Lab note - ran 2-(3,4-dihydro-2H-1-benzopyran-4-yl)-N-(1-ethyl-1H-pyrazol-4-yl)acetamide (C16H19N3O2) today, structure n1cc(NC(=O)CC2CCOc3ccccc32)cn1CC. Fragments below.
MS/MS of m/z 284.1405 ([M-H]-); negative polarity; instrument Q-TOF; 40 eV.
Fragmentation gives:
147.083 100
132.058 12
145.066 10
173.062 8
131.051 2
CCS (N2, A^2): 173.9
